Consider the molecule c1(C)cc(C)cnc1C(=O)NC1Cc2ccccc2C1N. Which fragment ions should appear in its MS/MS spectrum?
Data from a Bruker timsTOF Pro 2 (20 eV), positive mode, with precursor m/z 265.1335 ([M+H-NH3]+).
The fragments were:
DOMINANT (>30%) | 106.066 [C7H8N+], 134.061 [C8H8NO+], 247.124 [C17H15N2+], 265.135 [C17H17N2O+]
INTERMEDIATE (5-30%) | 124.077
